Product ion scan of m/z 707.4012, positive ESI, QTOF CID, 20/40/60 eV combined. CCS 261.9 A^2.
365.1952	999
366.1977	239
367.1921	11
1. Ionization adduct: [2M+Na]+
2. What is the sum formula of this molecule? C19H26N4O2
3. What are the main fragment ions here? 365.1952 C19H26N4NaO2+
